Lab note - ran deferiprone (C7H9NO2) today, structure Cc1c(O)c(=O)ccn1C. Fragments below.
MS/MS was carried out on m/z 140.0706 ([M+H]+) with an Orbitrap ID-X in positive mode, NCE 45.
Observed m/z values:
Ion m/z | Relative % | ion
---: | ---: | ---:
42.034 | 10.1 | 
43.018 | 6.6 | 
53.038 | 42.1 | 
65.038 | 4.6 | 
67.054 | 19.1 | 
94.065 | 16.8 | C6H8N+
96.044 | 8.4 | C5H6NO+
97.052 | 5.0 | C5H7NO+
110.060 | 4.2 | C6H8NO+
122.060 | 9.4 | C7H8NO+
125.047 | 8.5 | C6H7NO2+
140.070 | 100.0 | C7H10NO2+
